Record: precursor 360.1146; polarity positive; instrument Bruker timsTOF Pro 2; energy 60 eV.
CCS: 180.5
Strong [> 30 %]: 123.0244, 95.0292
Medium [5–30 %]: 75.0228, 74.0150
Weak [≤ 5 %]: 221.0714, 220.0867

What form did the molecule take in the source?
[M+H]+
What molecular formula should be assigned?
C21H14FN3O2
Annotated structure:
Fc1ccccc1C(=O)Nc1ccccc1-c1nc2ccccc2[nH]c1=O
